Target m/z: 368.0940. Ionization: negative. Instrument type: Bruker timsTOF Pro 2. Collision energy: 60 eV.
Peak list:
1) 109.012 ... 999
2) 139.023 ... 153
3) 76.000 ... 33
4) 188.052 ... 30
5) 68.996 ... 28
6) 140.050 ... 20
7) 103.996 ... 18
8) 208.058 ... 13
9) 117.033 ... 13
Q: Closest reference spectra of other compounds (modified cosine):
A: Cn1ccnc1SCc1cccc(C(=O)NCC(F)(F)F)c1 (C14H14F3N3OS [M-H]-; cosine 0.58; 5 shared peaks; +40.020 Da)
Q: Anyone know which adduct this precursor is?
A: [M-H]-
Q: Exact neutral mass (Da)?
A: 369.1010
Q: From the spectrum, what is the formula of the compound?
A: C18H18F3NO2S
Q: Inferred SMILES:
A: O=C(NC(CCc1ccccc1)C(F)(F)F)c1cc2c(s1)CCOC2
